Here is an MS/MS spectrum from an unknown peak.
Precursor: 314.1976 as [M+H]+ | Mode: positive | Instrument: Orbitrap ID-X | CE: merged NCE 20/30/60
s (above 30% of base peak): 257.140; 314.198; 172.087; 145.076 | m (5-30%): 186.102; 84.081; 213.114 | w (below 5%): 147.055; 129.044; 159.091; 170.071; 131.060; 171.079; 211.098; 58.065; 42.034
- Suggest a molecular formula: C17H23N5O
- Suggested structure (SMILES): CN1CCN(c2nc3ccccc3nc2N2CCOCC2)CC1
- Proper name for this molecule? 2-(4-methylpiperazin-1-yl)-3-(morpholin-4-yl)quinoxaline
